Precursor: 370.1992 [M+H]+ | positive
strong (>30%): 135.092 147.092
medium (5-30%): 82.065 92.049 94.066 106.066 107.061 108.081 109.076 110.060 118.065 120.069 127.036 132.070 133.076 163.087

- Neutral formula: C18H23N7O2
- What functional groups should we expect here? lactam, methoxy, nitrile, pyrazole
- Tentative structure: COCCN1C(=O)CC(CNc2cnc(C#N)cn2)C1c1cnn(C)c1C
- MS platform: Bruker timsTOF Pro 2
- Energy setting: 60 eV
- Collision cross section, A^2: 191.9
